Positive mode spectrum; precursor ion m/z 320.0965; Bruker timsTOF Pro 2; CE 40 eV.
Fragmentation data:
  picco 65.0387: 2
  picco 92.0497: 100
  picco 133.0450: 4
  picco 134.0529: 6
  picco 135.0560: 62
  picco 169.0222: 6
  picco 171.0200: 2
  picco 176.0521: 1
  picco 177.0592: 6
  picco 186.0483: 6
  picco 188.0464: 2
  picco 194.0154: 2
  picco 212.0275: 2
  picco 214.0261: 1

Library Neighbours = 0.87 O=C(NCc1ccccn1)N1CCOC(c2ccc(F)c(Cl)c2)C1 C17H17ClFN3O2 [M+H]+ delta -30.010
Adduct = [M+H]+
Formula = C16H15ClFN3O
Groups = urea; benzene ring; pyridine; aryl fluoride; aryl chloride
Smiles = O=C(NCc1ccccn1)N1CCc2c(Cl)cc(F)cc2C1
Name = 5-chloro-7-fluoro-N-[(pyridin-2-yl)methyl]-1,2,3,4-tetrahydroisoquinoline-2-carboxamide
